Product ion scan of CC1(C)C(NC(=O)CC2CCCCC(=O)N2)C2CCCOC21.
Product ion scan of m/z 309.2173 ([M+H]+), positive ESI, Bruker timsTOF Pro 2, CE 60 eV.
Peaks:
84.0810=100 = C5H10N+
67.0543=83 = C5H7+
77.0387=73 = C6H5+
97.0652=68 = C6H9O+
93.0704=62 = C7H9+
112.0760=58 = C6H10NO+
91.0545=56 = C7H7+
79.0541=52 = C6H7+
